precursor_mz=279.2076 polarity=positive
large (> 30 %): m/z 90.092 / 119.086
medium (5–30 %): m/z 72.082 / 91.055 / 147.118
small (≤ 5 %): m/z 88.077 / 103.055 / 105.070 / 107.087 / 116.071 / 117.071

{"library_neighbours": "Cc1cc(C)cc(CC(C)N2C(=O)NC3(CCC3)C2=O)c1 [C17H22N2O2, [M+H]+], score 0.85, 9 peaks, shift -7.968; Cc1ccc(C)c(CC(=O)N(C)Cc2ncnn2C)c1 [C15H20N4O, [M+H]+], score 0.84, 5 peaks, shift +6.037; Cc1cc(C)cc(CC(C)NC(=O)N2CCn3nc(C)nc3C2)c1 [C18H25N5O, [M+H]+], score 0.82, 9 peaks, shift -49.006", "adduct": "[M+H]+", "neutral_mass": "278.1994", "formula": "C16H26N2O2", "groups": "alcohol; urea; benzene ring", "name": "1-[1-(2,4-dimethylphenyl)propan-2-yl]-3-ethyl-3-(2-hydroxyethyl)urea", "smiles": "CCN(CCO)C(=O)NC(C)Cc1ccc(C)cc1C", "instrument": "Bruker timsTOF Pro 2", "collision_energy": "40 eV", "ccs": "163.1"}
